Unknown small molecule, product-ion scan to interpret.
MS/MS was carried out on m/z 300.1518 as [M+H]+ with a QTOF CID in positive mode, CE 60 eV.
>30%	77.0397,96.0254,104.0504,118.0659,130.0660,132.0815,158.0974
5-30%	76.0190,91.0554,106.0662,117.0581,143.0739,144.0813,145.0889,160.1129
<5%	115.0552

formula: C17H18FN3O
smiles: O=C(NC1CCCN(c2ccccc2)C1)c1ccc(F)cn1
